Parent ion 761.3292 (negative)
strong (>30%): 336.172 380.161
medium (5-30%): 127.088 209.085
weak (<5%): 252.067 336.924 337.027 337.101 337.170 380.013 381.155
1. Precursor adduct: [2M-H]-
2. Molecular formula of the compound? C21H23N3O4
3. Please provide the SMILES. NC(=O)C1CCCN(Cc2ccc(NC(=O)c3ccc(C(=O)O)cc3)cc2)C1
4. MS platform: Bruker timsTOF Pro 2
5. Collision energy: 60 eV
6. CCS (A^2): 218.4
